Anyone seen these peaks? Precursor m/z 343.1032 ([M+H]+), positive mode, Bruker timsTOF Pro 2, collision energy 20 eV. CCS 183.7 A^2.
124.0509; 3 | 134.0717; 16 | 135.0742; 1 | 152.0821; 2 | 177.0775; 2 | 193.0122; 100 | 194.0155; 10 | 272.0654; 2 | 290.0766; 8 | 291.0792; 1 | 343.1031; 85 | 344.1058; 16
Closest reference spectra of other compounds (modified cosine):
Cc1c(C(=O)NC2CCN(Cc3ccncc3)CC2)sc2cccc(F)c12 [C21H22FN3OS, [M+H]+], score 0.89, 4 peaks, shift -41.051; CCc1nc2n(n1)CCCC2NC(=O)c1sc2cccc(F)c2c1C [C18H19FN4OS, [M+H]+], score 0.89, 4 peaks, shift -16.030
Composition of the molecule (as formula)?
C17H15FN4OS
For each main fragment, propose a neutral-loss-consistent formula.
290.0766 C14H13FN3OS+; 193.0122 C10H6FOS+; 134.0717 C7H8N3+
Structure, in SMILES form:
Cc1cc(NC(=O)c2sc3ccc(F)cc3c2C)n(CCC#N)n1
